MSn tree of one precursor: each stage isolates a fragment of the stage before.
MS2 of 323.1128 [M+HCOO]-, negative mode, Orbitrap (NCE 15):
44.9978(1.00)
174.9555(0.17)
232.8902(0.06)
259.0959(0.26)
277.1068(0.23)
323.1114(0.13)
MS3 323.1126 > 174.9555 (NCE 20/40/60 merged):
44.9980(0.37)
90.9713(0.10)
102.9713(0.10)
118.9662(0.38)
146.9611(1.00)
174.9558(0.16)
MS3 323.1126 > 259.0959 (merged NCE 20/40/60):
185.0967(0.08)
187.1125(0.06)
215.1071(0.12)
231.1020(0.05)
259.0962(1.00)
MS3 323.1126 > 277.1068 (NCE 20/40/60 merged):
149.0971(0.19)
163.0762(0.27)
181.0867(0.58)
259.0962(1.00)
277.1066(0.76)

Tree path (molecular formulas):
C16H19O7- -(CH4O3)-> C15H15O4-
C16H19O7- -(CH2O2)-> C15H17O5-
{"formula": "C15H18O5", "name": "dictamdiol A", "smiles": "CC1=C2C(O)C(=O)OC(c3ccoc3)C2(C)CCC1O", "main_family": "Rutaceae"}
